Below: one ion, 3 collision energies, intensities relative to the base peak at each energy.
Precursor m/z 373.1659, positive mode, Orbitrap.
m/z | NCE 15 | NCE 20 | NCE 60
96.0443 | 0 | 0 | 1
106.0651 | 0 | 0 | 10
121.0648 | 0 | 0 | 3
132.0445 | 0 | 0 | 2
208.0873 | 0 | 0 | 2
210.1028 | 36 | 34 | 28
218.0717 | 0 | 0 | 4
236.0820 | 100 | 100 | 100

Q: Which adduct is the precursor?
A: [M+H]+
Q: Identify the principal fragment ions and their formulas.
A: 236.0820 C14H10N3O+, 210.1028 C13H12N3+, 106.0651 C7H8N+
Q: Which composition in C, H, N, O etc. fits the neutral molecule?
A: C22H20N4O2
Q: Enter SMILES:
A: COc1ccc(CNC(=O)Nc2ccccc2-c2cn3ccccc3n2)cc1
